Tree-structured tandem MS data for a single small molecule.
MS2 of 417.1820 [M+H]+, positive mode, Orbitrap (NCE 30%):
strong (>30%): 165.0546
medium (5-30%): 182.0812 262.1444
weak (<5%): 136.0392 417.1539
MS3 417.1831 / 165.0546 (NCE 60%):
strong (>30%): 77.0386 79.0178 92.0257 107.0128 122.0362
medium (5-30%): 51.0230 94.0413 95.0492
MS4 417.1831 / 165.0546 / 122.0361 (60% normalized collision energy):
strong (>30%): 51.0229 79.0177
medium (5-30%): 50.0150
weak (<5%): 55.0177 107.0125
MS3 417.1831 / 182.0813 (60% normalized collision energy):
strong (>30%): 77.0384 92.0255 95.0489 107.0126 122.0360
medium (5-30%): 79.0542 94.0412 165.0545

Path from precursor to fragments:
C22H26FN2O5+, minus C13H17FN2O2 gives C9H9O3+, minus C2H3O gives C7H6O2+
C22H26FN2O5+, minus C13H14FNO2 gives C9H12NO3+
{"formula": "C22H25FN2O5", "smiles": "COc1ccc(C(=O)NC2CCCC(OC(=O)Nc3ccc(F)cc3)C2)c(OC)c1"}
